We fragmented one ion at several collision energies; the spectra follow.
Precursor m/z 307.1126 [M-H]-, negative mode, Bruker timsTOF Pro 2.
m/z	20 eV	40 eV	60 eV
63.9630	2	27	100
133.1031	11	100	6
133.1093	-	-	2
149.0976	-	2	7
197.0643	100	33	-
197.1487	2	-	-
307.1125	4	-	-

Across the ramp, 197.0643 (C10H13O2S-) is the base peak at the low end and 63.9630 (O2S-) at the high end.
Question: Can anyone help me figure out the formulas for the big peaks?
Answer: 197.0643 C10H13O2S-; 133.1031 C10H13-; 63.9630 O2S-
Question: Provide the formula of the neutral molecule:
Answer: C15H20N2O3S
Question: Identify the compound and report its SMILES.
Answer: Cc1c(C)cc(C)c(C)c1S(=O)(=O)Nc1c(C)noc1C
